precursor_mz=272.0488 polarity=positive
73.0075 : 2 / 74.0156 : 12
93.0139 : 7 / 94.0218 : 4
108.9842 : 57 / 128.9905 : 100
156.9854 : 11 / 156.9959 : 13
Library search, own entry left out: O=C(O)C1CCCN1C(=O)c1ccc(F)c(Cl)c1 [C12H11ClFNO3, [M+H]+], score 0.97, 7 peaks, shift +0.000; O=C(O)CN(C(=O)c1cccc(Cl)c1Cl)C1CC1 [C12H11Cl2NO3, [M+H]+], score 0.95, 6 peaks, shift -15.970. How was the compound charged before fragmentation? [M+H]+. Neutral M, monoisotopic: 271.0411. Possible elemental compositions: C12H11ClFNO3 (+1.4 ppm), C13H6F5N (-1.9 ppm), C15H10ClNO2 (+5.6 ppm), C13H6FN3O3 (+8.1 ppm), C11H8F3N3S (+8.9 ppm); 32 CHNOPSFCl formulas within 10 ppm. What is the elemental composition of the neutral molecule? C12H11ClFNO3. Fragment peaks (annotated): 156.9854 C7H3ClFO+; 128.9905 C6H3ClF+; 108.9842 C6H2Cl+; 93.0139 C6H2F+; 74.0156 C6H2+. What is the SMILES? C(=O)(c1cccc(F)c1Cl)N(CC(=O)O)C1CC1. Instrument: Bruker timsTOF Pro 2. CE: 60 eV. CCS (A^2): 150.5.
